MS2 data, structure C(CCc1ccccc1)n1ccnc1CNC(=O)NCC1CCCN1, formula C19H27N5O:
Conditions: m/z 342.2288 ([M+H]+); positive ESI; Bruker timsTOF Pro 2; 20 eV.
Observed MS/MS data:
# strong
242.1293 [C14H16N3O+]
# medium
101.1084 [C5H13N2+],199.1237 [C13H15N2+],216.1504 [C13H18N3+],342.2306 [C19H28N5O+]
# weak
84.0819 [C5H10N+]
